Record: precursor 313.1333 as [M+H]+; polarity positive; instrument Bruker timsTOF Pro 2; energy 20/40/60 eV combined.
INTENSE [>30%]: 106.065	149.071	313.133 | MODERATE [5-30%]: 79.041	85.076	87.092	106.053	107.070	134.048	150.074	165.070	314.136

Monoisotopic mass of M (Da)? 312.1256
What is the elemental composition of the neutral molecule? C13H20N4O3S
Which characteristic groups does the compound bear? sulfonamide; urea; pyridine; piperazine
Name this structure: 4-methanesulfonyl-N-[1-(pyridin-3-yl)ethyl]piperazine-1-carboxamide
Molecular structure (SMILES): CC(NC(=O)N1CCN(S(C)(=O)=O)CC1)c1cccnc1
